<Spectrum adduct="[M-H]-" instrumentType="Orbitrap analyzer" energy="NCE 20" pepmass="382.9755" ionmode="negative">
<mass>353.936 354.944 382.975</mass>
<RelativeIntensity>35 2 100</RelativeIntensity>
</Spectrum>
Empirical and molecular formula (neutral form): C15H13ClN2O2S3
How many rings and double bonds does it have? 10
Candidate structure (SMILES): CCSc1nc2ccc(NS(=O)(=O)c3ccccc3Cl)cc2s1
What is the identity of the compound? 2-CHLORO-N-[2-(ETHYLSULFANYL)-1,3-BENZOTHIAZOL-6-YL]BENZENE-1-SULFONAMIDE
